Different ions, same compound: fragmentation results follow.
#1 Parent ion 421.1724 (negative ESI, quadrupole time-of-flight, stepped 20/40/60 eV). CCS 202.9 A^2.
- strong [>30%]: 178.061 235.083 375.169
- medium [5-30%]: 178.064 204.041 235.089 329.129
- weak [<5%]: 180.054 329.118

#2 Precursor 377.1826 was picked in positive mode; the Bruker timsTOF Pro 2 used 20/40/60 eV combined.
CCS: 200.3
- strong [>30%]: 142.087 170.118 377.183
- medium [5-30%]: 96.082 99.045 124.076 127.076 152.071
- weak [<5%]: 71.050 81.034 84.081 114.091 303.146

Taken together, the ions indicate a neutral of 376.1742 from 421.1724 as [M+HCOO]-; 376.1753 from 377.1826 as [M+H]+.
MolecularFormula: C18H24N4O5. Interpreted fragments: from the [M+HCOO]- precursor, 375.169 C18H23N4O5-; 329.129 C16H17N4O4-; 235.083 C10H11N4O3-; 204.041 C9H6N3O3-; 178.061 C8H8N3O2-. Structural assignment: CCOC(=O)C1CCCN(CC(=O)Nc2cc(C(N)=O)cc(C(N)=O)c2)C1.
